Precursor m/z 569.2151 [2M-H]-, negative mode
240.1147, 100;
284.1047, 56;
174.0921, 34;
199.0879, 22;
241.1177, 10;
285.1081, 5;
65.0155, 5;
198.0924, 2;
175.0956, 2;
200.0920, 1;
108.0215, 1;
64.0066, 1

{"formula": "C15H15N3O3", "precursor_ion": "C30H29N6O6-", "smiles": "Cc1cccc(C2CC2C(=O)Nc2cc(C(=O)O)[nH]n2)c1", "name": "rac-3-[(1R,2R)-2-(3-methylphenyl)cyclopropaneamido]-1H-pyrazole-5-carboxylic acid", "instrument": "Bruker timsTOF Pro 2", "collision_energy": "40 eV", "ccs": "238.1"}
